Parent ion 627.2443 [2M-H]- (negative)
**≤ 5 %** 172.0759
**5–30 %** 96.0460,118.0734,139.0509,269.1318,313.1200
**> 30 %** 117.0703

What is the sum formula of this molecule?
C17H18N2O4
What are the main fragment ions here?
313.1200 C17H17N2O4-, 139.0509 C6H7N2O2-, 117.0703 C9H9-, 96.0460 C5H6NO-
Structure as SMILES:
Cc1nc(C)c(C(=O)N2CC(C(=O)O)C(c3ccccc3)C2)o1
Instrument:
Bruker timsTOF Pro 2
Which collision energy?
60 eV
Collision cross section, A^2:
245.9
